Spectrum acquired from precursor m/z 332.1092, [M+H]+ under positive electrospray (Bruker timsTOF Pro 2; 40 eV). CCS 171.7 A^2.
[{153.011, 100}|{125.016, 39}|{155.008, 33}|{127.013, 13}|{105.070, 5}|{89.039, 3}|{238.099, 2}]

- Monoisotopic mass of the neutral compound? 331.1009
- Which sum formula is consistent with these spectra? C15H22ClNO3S
- Ion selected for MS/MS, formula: C15H23ClNO3S+
- Ring/double-bond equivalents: 5
- Which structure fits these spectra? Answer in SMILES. CC(CS(=O)(=O)CC)N(CC)C(=O)c1ccc(Cl)cc1C
